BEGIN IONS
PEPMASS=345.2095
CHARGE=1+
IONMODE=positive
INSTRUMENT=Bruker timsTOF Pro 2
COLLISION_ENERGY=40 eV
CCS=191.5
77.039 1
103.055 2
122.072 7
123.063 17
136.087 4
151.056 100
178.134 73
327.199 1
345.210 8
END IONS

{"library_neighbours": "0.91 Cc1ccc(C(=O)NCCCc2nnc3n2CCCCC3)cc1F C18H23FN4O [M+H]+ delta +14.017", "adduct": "[M+H]+", "neutral_mass": "344.2012", "formula": "C19H25FN4O", "rdbe": "9", "smiles": "Cc1cc(C(=O)NCCCc2nnc3n2CCCCC3)cc(C)c1F"}
